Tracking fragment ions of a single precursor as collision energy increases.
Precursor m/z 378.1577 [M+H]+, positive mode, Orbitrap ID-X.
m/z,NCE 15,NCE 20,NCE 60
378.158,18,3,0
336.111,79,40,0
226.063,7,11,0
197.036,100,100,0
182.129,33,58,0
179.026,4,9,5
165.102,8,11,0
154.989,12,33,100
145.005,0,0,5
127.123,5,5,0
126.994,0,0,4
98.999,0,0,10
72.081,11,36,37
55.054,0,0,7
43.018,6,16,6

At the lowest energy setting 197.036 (C10H10ClO2+) is the base peak; at the highest, 154.989 (C7H4ClO2+) is.
Main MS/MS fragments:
336.111 C16H19ClN3O3+, 226.063 C11H13ClNO2+, 197.036 C10H10ClO2+, 182.129 C9H16N3O+, 165.102 C9H13N2O+, 154.989 C7H4ClO2+, 98.999 C5H4Cl+, 72.081 C4H10N+
Neutral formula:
C19H24ClN3O3
Structure, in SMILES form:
CC(C)Oc1ccc(Cl)cc1C(=O)NC(c1nc(C2CC2)no1)C(C)C
